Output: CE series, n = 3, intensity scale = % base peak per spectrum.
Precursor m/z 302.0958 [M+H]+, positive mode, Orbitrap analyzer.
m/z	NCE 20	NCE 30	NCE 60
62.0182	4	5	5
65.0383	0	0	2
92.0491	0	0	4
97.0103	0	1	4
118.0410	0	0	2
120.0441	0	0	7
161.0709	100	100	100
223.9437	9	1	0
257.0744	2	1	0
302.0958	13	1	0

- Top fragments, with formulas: 161.0709 C9H9N2O+
- State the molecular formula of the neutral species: C15H15N3O2S
- What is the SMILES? Cn1nc(CNC(=O)Cc2cccs2)cc1-c1ccco1
